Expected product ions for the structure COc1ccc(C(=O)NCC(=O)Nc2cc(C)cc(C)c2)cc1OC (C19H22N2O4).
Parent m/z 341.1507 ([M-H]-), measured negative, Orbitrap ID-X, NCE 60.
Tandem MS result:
120.0813 100 C8H10N-
190.0135 41
163.0271 32 C8H5NO3-
150.0315 28 C8H6O3-
123.0085 18
